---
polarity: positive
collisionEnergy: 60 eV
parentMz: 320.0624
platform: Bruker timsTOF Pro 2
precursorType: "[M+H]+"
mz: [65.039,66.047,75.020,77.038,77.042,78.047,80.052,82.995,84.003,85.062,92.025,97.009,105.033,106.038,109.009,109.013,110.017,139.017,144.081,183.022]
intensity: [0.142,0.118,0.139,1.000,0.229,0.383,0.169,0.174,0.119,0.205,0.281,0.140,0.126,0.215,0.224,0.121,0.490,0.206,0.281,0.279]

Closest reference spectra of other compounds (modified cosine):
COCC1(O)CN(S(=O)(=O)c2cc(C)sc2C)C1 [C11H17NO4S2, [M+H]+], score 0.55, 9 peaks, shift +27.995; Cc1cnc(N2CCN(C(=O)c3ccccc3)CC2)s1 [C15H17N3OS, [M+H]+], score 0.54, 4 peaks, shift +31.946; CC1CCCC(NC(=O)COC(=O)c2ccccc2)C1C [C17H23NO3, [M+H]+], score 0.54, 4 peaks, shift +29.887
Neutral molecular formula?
C12H17NO5S2
Which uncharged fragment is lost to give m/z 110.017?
C6H12NO5S
Best-matching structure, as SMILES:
CS(=O)(=O)c1ccc(S(=O)(=O)NCC2CCCO2)cc1
